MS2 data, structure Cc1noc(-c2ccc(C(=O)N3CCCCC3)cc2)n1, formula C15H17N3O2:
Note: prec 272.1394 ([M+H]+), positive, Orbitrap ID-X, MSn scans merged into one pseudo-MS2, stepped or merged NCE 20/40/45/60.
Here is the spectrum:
INTENSE (>30%)	65.0385 [C5H5+] 103.0177 [C7H3O+] 159.0552 [C9H7N2O+] 187.0503 [C10H7N2O2+] 272.1397 [C15H18N3O2+]
MODERATE (5-30%)	75.0229 [C6H3+] 95.0491 [C6H7O+] 105.0334 [C7H5O+]
